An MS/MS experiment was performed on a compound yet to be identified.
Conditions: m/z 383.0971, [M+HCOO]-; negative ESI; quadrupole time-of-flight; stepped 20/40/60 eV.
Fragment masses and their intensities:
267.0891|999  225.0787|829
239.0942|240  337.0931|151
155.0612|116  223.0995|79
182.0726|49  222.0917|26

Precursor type [M+HCOO]-; M(neutral) = 383.0971 - 44.9982 = 338.0989 Da.
Formula: C15H13F3N4O2, -0.5 ppm, RDBE 10 (one of 83 candidates at 10 ppm).
Here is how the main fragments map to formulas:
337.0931 C15H12F3N4O2-, loss of formic acid from the adduct (CH2O2)
267.0891 C14H11N4O2-, loss of C2H3F3O2
239.0942 C13H11N4O-, loss of C3H3F3O3
225.0787 C12H9N4O-, loss of C4H5F3O3
Result: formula C15H13F3N4O2, SMILES Cc1ccccc1-n1ncc2c(=O)n(CC(O)C(F)(F)F)cnc21
